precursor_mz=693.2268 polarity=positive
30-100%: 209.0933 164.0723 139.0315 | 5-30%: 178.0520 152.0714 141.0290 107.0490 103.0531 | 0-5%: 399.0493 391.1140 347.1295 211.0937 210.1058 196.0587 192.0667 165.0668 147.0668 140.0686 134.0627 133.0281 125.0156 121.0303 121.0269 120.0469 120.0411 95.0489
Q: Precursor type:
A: [2M+H]+
Q: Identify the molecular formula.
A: C18H19ClN2O3
Q: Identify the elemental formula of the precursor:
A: C36H39Cl2N4O6+
Q: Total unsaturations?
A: 10
Q: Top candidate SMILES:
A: O=C(COc1ccc(C(=O)NC)cc1)NC(C)c1ccccc1Cl
Q: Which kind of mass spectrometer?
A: Bruker timsTOF Pro 2
Q: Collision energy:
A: 60 eV
Q: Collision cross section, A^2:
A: 246.5
